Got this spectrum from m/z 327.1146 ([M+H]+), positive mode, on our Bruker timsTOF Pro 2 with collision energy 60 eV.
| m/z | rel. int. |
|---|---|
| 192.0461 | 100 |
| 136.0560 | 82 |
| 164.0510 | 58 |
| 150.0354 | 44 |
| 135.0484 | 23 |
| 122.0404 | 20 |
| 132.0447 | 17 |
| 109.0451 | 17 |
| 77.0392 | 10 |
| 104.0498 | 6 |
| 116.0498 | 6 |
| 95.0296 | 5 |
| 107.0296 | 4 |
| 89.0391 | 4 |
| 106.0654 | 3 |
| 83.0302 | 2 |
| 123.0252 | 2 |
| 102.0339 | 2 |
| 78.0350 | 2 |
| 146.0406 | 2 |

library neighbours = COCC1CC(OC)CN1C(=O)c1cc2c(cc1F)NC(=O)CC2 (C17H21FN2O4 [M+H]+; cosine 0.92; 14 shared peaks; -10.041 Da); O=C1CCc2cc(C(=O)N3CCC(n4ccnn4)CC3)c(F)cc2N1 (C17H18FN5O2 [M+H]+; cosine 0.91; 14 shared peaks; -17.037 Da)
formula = C18H15FN2O3
fragments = 192.0461 C10H7FNO2+, 164.0510 C9H7FNO+, 136.0560 C8H7FN+
groups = amide; lactam; benzene ring; aryl fluoride
smiles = O=C1CCc2cc(C(=O)Nc3ccc4c(c3)COC4)c(F)cc2N1
